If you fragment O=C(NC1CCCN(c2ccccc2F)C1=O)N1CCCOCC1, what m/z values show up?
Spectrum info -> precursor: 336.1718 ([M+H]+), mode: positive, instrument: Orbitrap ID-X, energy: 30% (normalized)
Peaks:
70.065,30; 102.091,689; 128.071,62; 164.087,42; 207.093,43; 235.088,1000
